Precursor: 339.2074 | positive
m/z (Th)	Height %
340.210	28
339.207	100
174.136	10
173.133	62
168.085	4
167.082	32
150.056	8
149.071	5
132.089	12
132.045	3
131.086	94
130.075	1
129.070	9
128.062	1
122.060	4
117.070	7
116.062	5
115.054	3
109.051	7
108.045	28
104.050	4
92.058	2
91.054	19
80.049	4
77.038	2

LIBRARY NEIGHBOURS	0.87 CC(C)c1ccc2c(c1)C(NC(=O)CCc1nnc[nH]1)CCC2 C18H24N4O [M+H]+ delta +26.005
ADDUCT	[M+H]+
FORMULA	C21H26N2O2
FRAGMENTS	173.133 C13H17+, 167.082 C8H11N2O2+, 131.086 C10H11+
DIAGNOSTIC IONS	91.054 = benzyl/tropylium
SMILES	CC(C)c1ccc2c(c1)C(NC(=O)CCc1ccc(=O)[nH]c1)CCC2
INSTRUMENT	Bruker timsTOF Pro 2
COLLISION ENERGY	20/40/60 eV combined
CCS	180.5
